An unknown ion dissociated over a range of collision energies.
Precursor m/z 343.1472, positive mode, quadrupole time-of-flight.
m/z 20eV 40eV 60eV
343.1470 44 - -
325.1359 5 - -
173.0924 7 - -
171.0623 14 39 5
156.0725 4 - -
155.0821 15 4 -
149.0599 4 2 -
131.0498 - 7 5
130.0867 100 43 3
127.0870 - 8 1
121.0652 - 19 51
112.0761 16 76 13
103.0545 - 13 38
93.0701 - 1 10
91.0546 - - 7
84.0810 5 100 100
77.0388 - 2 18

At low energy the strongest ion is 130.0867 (C6H12NO2+), but at high energy 84.0810 (C5H10N+) outgrows it.
Ionization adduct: [M+H]+. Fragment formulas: 171.0623 C9H9F2O+, 155.0821 C7H11N2O2+, 130.0867 C6H12NO2+, 121.0652 C8H9O+, 112.0761 C6H10NO+, 103.0545 C8H7+, 93.0701 C7H9+, 84.0810 C5H10N+. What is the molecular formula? C16H20F2N2O4. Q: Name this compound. (3R)-1-({1-[3-(difluoromethoxy)phenyl]ethyl}carbamoyl)piperidine-3-carboxylic acid. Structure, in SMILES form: O=C(O)C1CCCN(C(=O)NC(C)c2cccc(OC(F)F)c2)C1.
